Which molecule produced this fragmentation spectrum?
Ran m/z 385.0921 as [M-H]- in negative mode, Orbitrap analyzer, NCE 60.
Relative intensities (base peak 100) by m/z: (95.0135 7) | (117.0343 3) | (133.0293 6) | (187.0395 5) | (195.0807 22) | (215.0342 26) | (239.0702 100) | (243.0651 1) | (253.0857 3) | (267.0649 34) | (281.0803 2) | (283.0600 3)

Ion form [M-H]-; neutral M computed as 385.0921 + 1.0073 = 386.0994.
Exam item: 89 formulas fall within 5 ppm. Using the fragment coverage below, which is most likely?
C14H19N4O7P +0.6 ppm, 100%
C10H16F2N6O8 -1.0 ppm, 100%
C13H15FN6O7 +1.9 ppm, 100%
C20H18O8 -2.0 ppm, 100%
Parsimony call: C20H18O8 (-2.0 ppm, RDBE 12) beats C14H19N4O7P, which covers the fragments equally but needs more heteroatom kinds.
Which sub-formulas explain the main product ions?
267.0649 C16H11O4-, loss of C4H6O4
239.0702 C15H11O3-, loss of C5H6O5
215.0342 C12H7O4-, loss of C8H10O4
195.0807 C14H11O-, loss of C6H6O7
187.0395 C11H7O3-, loss of C9H10O5
133.0293 C8H5O2-, loss of C12H12O6
95.0135 C5H3O2-, loss of C15H14O6
Annotated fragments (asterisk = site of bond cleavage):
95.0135 *CC1OC(=O)C=C1*
Structure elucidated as COc1cc(C2=CC(=O)OC2CC(=O)O)c(OC)c(O)c1-c1ccc(O)cc1; its formula is C20H18O8.
Chemotaxonomic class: Benzene and substituted derivatives / Biphenyls and derivatives
